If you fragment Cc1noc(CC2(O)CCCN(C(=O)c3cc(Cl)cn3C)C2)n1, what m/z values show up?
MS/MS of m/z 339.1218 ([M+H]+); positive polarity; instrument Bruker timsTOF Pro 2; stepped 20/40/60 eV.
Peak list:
142.006|100
180.114|21
114.011|14
224.104|13
96.081|13
87.000|8
78.035|6
339.122|6
321.112|4
206.093|3
122.060|2
